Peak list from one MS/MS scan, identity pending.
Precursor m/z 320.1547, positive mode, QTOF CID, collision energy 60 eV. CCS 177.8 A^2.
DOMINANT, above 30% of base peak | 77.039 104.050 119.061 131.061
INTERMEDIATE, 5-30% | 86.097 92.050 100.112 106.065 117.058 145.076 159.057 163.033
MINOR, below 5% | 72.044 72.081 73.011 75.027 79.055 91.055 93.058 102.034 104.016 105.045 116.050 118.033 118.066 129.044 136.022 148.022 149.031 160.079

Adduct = [M+H]+
Neutral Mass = 319.1467
Precursor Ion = C15H22N5OS+
Fragments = 92.050 C6H6N+, 86.097 C5H12N+, 77.039 C6H5+
Diagnostic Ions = 77.039 = phenyl
Formula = C15H21N5OS
Smiles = CC(C)CNC(=O)C(C)SCc1nnnn1-c1ccccc1
